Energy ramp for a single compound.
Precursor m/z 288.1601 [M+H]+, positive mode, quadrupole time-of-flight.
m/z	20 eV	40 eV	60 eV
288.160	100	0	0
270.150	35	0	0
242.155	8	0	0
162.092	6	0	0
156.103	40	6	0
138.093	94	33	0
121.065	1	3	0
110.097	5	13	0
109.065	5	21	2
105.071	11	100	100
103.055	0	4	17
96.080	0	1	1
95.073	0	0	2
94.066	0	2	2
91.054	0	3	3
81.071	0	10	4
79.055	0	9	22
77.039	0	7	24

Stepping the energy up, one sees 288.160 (C17H22NO3+) lose its lead to 105.071 (C8H9+).
1. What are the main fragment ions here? 270.150 C17H20NO2+, 156.103 C8H14NO2+, 138.093 C8H12NO+, 110.097 C7H12N+, 109.065 C7H9O+, 105.071 C8H9+, 103.055 C8H7+, 81.071 C6H9+
2. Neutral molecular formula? C17H21NO3
3. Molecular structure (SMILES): C1CC2(CCN1C(=O)Cc1ccccc1C)CC2C(=O)O
4. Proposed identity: 6-[2-(2-methylphenyl)acetyl]-6-azaspiro[2.5]octane-1-carboxylic acid
